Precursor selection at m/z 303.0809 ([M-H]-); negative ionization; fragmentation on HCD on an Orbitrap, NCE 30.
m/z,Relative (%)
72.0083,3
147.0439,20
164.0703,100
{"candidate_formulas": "C15H16N2O3S (0.0 ppm), C10H19F2O6P (-1.8 ppm), C8H16N8OS2 (-2.2 ppm), C9H17N6O2PS (+3.4 ppm); 29 CHNOPSFCl formulas within 5 ppm", "formula": "C15H16N2O3S", "rdbe": "9", "class": "Amino acids, peptides, and analogues", "smiles": "Cc1nc(CC(=O)NC(Cc2ccccc2)C(=O)O)cs1", "name": "EiM08-15093"}
